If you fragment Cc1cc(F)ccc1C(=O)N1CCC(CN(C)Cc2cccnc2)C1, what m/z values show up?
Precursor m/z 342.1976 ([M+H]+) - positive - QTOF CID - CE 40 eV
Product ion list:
| mz | RelativeIntensity (%) | Annotation |
| ----- | ----- | ----- |
| 92.050 | 7 | C6H6N+ |
| 94.065 | 15 | C6H8N+ |
| 109.045 | 18 | C7H6F+ |
| 137.040 | 100 | C8H6FO+ |
Collision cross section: 177.3
